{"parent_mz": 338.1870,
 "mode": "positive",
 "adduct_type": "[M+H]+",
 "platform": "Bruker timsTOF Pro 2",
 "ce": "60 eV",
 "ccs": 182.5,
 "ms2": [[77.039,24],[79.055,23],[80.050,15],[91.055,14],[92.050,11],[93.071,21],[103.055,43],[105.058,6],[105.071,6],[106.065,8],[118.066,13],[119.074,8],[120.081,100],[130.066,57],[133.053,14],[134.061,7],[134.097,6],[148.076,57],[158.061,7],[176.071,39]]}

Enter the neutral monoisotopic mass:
337.1790
What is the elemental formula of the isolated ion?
C20H24N3O2+
Interpreted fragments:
176.071 C10H10NO2+; 148.076 C9H10NO+; 130.066 C9H8N+; 120.081 C8H10N+; 103.055 C8H7+; 91.055 C7H7+; 80.050 C5H6N+; 77.039 C6H5+
Fragment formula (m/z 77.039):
C6H5+
Which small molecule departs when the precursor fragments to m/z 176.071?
C10H14N2
Elemental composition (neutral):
C20H23N3O2
rdbe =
11
Substructure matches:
amide, pyridine, piperidine
Annotation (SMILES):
O=C(c1cc(=O)[nH]c2c1CCCC2)N1CCCC(c2ccccn2)C1
